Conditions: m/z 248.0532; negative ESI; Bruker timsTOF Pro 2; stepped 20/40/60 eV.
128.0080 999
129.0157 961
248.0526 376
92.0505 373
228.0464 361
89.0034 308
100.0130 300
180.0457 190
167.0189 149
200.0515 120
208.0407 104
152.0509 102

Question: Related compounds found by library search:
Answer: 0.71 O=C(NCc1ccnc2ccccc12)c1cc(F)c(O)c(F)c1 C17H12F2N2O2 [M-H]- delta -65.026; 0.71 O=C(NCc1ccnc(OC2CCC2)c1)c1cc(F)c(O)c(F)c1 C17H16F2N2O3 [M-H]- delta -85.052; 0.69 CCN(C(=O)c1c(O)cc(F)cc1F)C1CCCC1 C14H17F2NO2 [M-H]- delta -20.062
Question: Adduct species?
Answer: [M-H]-
Question: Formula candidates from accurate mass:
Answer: C13H9F2NO2 (+1.4 ppm), C8H12F5NS (-2.3 ppm), C7H11N3O7 (+3.1 ppm), C7H11F4NO4 (-7.8 ppm); 22 CHNOPSFCl formulas within 10 ppm
Question: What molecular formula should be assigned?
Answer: C13H9F2NO2
Question: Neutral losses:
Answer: FH (hydrogen fluoride) to 228.0464
Question: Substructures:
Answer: amide; phenol; benzene ring; aryl fluoride; alkyne
Question: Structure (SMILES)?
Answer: C#CCN(CC#C)C(=O)c1c(O)cc(F)cc1F
Question: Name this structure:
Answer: 2,4-difluoro-6-hydroxy-N,N-bis(prop-2-yn-1-yl)benzamide
